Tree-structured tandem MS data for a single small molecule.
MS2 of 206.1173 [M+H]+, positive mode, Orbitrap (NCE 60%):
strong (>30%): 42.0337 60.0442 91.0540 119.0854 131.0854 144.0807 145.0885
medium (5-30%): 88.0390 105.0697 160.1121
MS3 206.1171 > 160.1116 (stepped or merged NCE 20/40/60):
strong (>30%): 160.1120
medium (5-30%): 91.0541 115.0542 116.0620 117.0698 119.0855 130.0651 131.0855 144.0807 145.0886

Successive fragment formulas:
C12H16NO2+ -(CH2O2)-> C11H14N+
{"formula": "C12H15NO2", "smiles": "Cc1cccc2c1CCN(CC(=O)O)C2"}
